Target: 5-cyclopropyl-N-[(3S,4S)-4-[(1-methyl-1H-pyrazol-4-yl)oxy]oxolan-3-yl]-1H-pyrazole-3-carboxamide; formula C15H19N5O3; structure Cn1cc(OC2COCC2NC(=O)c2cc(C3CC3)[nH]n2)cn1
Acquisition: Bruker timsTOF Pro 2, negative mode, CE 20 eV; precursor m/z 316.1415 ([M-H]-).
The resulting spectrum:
- big peaks, 30-100%: 218.0939 [C11H12N3O2-]
- mid-size peaks, 5-30%: 270.1247 188.0841 [C10H10N3O-]
